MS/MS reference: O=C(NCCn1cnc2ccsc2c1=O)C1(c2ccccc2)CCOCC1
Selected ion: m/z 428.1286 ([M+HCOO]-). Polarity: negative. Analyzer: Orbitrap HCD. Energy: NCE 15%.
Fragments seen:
strong (>30%): 382.1221 [C20H20N3O3S-]
medium (5-30%): 44.9977 150.9964
